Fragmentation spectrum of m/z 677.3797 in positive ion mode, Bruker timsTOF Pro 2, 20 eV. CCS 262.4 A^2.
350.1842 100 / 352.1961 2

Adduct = [2M+Na]+
Formula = C19H25N3O2
Fragments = 350.1842 C19H25N3NaO2+
